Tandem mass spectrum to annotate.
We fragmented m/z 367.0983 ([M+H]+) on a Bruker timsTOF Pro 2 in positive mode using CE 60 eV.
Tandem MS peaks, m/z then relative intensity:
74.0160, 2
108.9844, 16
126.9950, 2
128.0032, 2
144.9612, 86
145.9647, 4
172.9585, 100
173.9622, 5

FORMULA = C18H20Cl2N2O2
SMILES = C(NC(=O)c1cc(Cl)ccc1Cl)C(c1cccc(OC)c1)N(C)C
